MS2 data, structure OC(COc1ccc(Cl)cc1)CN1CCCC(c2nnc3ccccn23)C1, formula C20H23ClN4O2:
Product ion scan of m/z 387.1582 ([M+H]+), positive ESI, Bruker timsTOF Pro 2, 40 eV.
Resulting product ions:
96.0814 (125, C6H10N+), 97.0888 (159, C6H11N+), 120.0560 (99, C6H6N3+), 122.0972 (197, C8H12N+), 146.0719 (788, C8H8N3+), 172.0875 (948, C10H10N3+), 174.1032 (999, C10H12N3+), 186.1034 (339, C11H12N3+), 215.1298 (524, C12H15N4+), 228.0796 (263, C11H15ClNO2+), 241.1452 (298, C14H17N4+), 243.1612 (121, C14H19N4+), 254.0946 (185, C13H17ClNO2+), 259.1557 (113, C14H19N4O+), 387.1584 (837, C20H24ClN4O2+)
CCS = 192.5
